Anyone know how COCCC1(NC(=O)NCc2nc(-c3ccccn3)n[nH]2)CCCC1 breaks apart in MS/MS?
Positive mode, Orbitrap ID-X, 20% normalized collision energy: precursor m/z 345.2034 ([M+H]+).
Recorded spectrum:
95.0856; I=0.04 [C7H11+] | 131.0605; I=0.02 | 144.1385; I=0.02 [C8H18NO+] | 159.0667; I=0.11 [C8H7N4+] | 176.0932; I=1.00 [C8H10N5+] | 202.0726; I=0.03 [C9H8N5O+] | 219.0993; I=0.07 [C9H11N6O+]
